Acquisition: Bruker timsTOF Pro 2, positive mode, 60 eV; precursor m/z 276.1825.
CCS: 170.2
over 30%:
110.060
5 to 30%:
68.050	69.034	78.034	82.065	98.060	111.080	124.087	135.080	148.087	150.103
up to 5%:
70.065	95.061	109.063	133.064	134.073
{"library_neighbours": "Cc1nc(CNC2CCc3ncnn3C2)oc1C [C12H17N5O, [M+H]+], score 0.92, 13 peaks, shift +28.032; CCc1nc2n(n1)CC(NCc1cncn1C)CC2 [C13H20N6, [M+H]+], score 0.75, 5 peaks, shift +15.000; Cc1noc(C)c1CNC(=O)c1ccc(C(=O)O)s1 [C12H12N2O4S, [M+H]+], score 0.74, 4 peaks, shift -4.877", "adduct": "[M+H]+", "neutral_mass": "275.1746", "candidate_formulas": "C14H21N5O (+2.2 ppm), C12H26N3O2P (-3.8 ppm), C13H26ClN3O (-4.4 ppm), C9H21F4N5 (+7.0 ppm), C13H25NO5 (+7.1 ppm); 7 CHNOPSFCl formulas within 10 ppm", "formula": "C14H21N5O", "fragments": "150.103 C8H12N3+; 148.087 C8H10N3+; 124.087 C6H10N3+; 110.060 C6H8NO+; 98.060 C5H8NO+; 82.065 C5H8N+; 78.034 C5H4N+; 68.050 C4H6N+", "groups": "secondary amine", "smiles": "CCc1nc2n(n1)CC(NCc1nc(C)c(C)o1)CC2"}
